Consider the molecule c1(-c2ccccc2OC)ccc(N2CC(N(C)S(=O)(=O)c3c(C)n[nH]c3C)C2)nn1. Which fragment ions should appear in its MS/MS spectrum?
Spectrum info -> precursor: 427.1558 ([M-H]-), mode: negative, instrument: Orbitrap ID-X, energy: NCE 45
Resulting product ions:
big peaks (30-100%): 135.079 / 150.103 / 158.015
mid-size peaks (5-30%): 107.061 / 110.048 / 157.052 / 185.058 / 198.066 / 200.082 / 202.065 / 210.066 / 255.124
